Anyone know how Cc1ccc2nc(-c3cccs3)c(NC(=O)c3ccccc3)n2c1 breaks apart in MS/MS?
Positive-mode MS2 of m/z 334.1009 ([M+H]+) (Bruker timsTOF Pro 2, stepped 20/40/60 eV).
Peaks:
large: m/z 77.039, 105.034, 334.101
medium: m/z 93.057, 122.006, 229.067
small: m/z 92.050, 137.017, 196.087, 197.095, 201.048, 203.064, 228.059
Ion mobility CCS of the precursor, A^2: 179.9
